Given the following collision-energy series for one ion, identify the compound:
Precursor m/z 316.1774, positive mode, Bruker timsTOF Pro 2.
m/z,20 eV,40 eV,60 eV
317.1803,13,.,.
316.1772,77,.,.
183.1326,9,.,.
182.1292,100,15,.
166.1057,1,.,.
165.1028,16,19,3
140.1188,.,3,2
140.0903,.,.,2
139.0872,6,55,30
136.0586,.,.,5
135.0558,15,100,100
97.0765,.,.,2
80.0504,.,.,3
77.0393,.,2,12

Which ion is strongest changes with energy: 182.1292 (C9H16N3O+) at the low end, 135.0558 (C7H7N2O+) at the high end.
1. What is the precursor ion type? [M+H]+
2. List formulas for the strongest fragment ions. 182.1292 C9H16N3O+; 165.1028 C9H13N2O+; 139.0872 C7H11N2O+; 135.0558 C7H7N2O+; 77.0393 C6H5+
3. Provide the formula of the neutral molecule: C16H21N5O2
4. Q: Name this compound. (2S,3S)-1-{1H,4H,5H,6H-cyclopenta[c]pyrazole-3-carbonyl}-2-methyl-3-(5-methyl-1,3,4-oxadiazol-2-yl)piperidine
5. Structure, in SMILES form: Cc1nnc(C2CCCN(C(=O)c3n[nH]c4c3CCC4)C2C)o1
